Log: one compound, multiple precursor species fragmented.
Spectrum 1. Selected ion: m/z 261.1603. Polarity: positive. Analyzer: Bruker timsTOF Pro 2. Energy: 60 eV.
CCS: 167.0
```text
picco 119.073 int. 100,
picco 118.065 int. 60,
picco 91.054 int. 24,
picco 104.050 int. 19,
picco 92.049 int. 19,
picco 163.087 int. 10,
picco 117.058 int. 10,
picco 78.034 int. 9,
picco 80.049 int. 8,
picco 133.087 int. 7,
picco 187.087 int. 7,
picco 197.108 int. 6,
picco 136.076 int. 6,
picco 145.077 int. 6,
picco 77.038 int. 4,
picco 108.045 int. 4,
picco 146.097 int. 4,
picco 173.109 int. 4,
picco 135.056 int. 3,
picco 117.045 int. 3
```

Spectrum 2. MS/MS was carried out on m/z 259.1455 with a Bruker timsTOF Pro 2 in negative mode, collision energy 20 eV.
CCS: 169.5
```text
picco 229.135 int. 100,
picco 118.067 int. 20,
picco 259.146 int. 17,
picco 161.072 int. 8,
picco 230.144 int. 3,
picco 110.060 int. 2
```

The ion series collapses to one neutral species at 260.1530 from 261.1603 as [M+H]+, 260.1528 from 259.1455 as [M-H]-.
Formula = C15H20N2O2
Fragments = from the [M+H]+ precursor, 163.087 C9H11N2O+; 119.073 C8H9N+; 118.065 C8H8N+; 104.050 C7H6N+; 92.049 C6H6N+
Smiles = CCC1(CNC(=O)c2ccnc(C3CC3)c2)COC1
Name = 2-cyclopropyl-N-[(3-ethyloxetan-3-yl)methyl]pyridine-4-carboxamide
